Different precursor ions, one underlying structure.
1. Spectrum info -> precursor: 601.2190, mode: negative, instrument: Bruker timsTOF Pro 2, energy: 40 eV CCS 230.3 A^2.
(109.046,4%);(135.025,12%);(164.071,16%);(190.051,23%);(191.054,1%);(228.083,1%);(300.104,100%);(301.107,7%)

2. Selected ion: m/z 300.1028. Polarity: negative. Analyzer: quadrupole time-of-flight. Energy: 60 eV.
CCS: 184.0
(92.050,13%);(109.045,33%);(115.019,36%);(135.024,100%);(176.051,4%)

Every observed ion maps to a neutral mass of 301.1131 from 601.2190 as [2M-H]-; 301.1101 from 300.1028 as [M-H]-.
- Which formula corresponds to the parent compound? C17H16FNO3
- Write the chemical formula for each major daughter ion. from the [M-H]- precursor, 115.019 C8H3O-; 109.045 C7H6F-; 92.050 C6H6N-
- Resolved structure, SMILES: O=C(O)CCc1ccc(NC(=O)Cc2cccc(F)c2)cc1
